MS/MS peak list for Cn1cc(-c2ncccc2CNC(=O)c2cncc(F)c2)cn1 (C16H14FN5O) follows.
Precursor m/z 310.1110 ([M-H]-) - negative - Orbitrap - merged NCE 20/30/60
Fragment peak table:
abundant [30-100%] | 310.1100 [C16H13FN5O-]; 96.0248 [C5H3FN-]; 139.0306; 213.0772 [C11H9N4O-]
less abundant [5-30%] | 41.9980 [CNO-]; 76.0186 [C5H2N-]; 131.0606; 50.0030 [C3N-]
low abundance [0-5%] | 185.0821 [C10H9N4-]; 158.0712 [C9H8N3-]; 171.0429
